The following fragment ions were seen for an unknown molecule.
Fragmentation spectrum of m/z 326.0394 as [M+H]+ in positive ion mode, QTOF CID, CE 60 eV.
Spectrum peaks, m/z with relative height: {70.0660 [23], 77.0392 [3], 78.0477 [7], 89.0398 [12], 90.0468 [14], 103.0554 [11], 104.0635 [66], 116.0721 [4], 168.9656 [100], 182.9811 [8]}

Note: [M+H]+ assumed; M = 326.0394 - 1.0073 = 325.0321 Da.
The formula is C14H16BrNO3 (+2.4 ppm, RDBE 7).
Proposed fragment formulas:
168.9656 C7H6Br+, loss of C7H11NO3
104.0635 C8H8+, loss of C6H9BrNO3
90.0468 C7H6+, loss of C7H11BrNO3
89.0398 C7H5+, loss of C7H12BrNO3
70.0660 C4H8N+, loss of C10H9BrO3; pyrrolinium (proline/pyrrolidine immonium)
Structure: C(CC(=O)N1CCCC1C(=O)O)c1ccc(Br)cc1 (C14H16BrNO3).
